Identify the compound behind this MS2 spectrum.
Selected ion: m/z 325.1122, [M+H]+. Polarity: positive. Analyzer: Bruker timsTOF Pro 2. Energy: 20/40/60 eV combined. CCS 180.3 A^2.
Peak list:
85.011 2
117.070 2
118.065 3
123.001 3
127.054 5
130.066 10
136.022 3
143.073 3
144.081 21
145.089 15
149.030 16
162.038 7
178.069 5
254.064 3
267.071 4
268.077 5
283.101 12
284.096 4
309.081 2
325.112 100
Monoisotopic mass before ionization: 324.1045
Which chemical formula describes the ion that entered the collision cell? C17H17N4OS+
Main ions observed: 283.101 C15H15N4S+; 267.071 C14H11N4S+
State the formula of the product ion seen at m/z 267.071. C14H11N4S+
Which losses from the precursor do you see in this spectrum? C2H2O (ketene) to 283.101
Which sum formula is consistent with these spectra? C17H16N4OS
Anyone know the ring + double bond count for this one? 12
Which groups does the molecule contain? amide, benzene ring, thiazole
Elucidated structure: CCc1sc(-c2cnccn2)nc1-c1ccc(NC(C)=O)cc1
